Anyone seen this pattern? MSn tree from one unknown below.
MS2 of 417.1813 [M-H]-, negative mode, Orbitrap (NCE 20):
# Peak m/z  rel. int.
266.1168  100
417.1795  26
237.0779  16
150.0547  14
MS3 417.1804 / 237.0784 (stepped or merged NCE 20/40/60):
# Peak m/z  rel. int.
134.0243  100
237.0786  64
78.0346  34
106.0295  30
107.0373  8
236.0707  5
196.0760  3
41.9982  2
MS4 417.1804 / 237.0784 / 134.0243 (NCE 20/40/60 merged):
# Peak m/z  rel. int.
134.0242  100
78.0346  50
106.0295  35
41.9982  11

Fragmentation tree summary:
C25H25N2O4-, minus C10H14NO2 gives C15H11NO2-, minus C8H7 gives C7H4NO2-
Q: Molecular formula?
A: C25H26N2O4
Q: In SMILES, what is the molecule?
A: CCOc1ccc(NC(=O)C(Cc2ccccc2)NC(=O)c2ccc(OC)cc2)cc1
